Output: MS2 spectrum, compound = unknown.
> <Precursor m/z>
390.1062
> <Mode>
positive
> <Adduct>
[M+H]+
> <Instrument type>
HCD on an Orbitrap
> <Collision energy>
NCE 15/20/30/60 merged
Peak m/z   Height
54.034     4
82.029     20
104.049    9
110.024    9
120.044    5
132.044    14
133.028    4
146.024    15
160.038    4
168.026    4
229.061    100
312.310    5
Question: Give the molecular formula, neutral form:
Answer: C19H14F3N3O3
Question: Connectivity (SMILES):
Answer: Cc1cc(C(=O)Nc2cccc(C(=O)Nc3cccc(C(F)(F)F)c3)c2)on1
